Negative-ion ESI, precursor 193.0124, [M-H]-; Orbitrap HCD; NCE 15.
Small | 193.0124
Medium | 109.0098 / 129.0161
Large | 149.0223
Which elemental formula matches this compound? C7H5F3O3. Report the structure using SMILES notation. Cc1cc(C(=O)O)c(C(F)(F)F)o1.
